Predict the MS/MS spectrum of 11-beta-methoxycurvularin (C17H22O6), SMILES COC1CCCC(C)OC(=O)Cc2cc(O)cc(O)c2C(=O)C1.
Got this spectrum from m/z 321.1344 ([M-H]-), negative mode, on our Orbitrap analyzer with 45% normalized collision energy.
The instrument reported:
strong	123.0450	190.0269	289.1075
medium	81.0343	105.0344	137.0607	147.0088	149.0243	175.0399	191.0348	201.1282	203.0347	204.0425	215.0347	216.0424	230.0580	245.0816	245.1177	261.1125	321.1333
